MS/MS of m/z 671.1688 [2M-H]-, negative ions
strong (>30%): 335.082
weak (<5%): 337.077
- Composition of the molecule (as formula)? C16H17ClN2O4
- Instrument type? Bruker timsTOF Pro 2
- Collision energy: 20 eV
- CCS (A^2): 238.3
